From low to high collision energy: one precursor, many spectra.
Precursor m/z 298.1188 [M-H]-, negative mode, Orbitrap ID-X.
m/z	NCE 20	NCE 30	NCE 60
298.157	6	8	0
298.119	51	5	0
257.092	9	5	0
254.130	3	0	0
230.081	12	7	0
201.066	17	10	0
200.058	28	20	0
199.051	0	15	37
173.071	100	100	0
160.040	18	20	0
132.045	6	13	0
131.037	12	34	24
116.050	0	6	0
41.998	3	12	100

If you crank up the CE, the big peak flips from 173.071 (C10H9N2O-) to 41.998 (CNO-).
Formula: C16H17N3O3
Smiles: Cc1noc(-c2ccccc2)c1NC(=O)C1CCNC(=O)C1
